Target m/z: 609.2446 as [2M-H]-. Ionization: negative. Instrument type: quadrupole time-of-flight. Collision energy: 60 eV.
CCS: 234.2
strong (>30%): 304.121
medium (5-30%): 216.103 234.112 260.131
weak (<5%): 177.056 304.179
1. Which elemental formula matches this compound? C16H19NO5
2. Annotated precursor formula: C32H37N2O10-
3. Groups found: carboxylic acid; amide; benzene ring; morpholine
4. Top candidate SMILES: CC1CN(C(=O)c2ccc3c(c2)CCOC3)CC(C(=O)O)O1
